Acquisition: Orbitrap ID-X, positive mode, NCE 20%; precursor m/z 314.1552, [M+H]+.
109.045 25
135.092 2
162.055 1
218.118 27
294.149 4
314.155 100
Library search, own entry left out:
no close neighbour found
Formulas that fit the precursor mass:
C19H20FNO2 (+0.4 ppm), C9H18F3N7O2 (+1.6 ppm), C12H20FN7S (-1.8 ppm), C14H21ClFN5 (+3.1 ppm); 16 CHNOPSFCl formulas within 5 ppm
What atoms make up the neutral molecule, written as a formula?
C19H20FNO2
Major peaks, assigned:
294.149 C19H20NO2+; 218.118 C13H16NO2+; 109.045 C7H6F+
Assigned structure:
CCCOc1cccc2c1CCN(Cc1ccc(F)cc1)C2=O
